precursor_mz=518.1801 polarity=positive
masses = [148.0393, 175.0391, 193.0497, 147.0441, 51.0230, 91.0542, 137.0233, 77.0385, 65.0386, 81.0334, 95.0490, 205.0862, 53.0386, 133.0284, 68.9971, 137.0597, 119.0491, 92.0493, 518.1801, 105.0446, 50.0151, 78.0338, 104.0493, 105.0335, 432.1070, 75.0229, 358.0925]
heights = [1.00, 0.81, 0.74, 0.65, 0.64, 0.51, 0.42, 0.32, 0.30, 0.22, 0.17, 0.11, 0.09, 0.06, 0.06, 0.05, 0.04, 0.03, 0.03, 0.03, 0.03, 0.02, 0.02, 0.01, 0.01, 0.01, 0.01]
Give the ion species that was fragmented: [M+H]+. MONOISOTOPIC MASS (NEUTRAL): 517.1737. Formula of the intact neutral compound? C29H27NO8. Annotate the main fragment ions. 193.0497 C10H9O4+; 175.0391 C10H7O3+; 148.0393 C8H6NO2+; 147.0441 C9H7O2+; 51.0230 C4H3+. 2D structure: O=C(O)CCc1cc(C(=O)c2ccc(OC3CCCC3)cc2O)ccc1OCc1ccc2c(=O)[nH]oc2c1. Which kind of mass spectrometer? Orbitrap ID-X, MSn scans merged into one pseudo-MS2. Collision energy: NCE 20/30/40/60 merged.
